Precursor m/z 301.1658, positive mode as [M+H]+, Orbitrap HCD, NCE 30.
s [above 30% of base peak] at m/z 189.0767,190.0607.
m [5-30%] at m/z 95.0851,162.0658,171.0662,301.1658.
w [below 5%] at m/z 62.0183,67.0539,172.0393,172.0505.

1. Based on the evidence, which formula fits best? C16H20N4O2
2. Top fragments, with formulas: 189.0767 C9H9N4O+; 171.0662 C9H7N4+; 95.0851 C7H11+; 67.0539 C5H7+
3. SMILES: O=C(NC1CCC(CO)CC1)c1ccc(-c2cn[nH]c2)cn1
